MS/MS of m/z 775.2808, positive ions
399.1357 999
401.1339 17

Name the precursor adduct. [2M+Na]+. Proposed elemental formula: C19H24N2O4S. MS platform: Bruker timsTOF Pro 2. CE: 40 eV. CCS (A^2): 257.1.
